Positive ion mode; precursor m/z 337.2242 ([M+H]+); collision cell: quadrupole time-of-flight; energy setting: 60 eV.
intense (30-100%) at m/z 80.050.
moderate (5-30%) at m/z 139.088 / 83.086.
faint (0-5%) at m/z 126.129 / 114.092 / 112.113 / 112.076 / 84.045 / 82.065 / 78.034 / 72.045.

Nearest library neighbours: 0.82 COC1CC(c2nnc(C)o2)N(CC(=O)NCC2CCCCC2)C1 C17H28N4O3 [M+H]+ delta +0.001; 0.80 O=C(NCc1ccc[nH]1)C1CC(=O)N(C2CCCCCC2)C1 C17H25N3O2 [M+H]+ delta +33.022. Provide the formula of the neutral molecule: C17H28N4O3. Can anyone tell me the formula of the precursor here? C17H29N4O3+. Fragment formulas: 139.088 C7H11N2O+; 114.092 C6H12NO+; 84.045 C4H6NO+; 83.086 C6H11+; 80.050 C5H6N+. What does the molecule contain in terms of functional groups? amide, methoxy, tertiary amine, pyrrolidine. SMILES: COC1CC(c2nnc(C)o2)N(CC(=O)N(C)C2CCCCC2)C1.
